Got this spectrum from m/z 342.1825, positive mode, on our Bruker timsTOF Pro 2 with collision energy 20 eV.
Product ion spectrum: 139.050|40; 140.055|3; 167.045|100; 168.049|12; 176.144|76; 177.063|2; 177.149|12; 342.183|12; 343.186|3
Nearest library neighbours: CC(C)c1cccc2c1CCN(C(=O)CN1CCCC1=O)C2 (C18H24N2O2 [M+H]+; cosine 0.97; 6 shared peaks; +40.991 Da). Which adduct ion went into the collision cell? [M+H]+. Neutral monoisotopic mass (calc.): 341.1739. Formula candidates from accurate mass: C11H25ClFN7O2 (+2.9 ppm), C19H23N3O3 (+3.8 ppm), C11H27N5O5S (+5.7 ppm), C14H24ClN7O (+6.3 ppm); 40 CHNOPSFCl formulas within 10 ppm. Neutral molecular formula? C19H23N3O3. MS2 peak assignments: 176.144 C12H18N+; 167.045 C7H7N2O3+; 139.050 C6H7N2O2+. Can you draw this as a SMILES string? Cn1c(=O)ccn(CC(=O)N2CCCCC2Cc2ccccc2)c1=O. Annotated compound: 1-[2-(2-benzylpiperidin-1-yl)-2-oxoethyl]-3-methyl-1,2,3,4-tetrahydropyrimidine-2,4-dione.
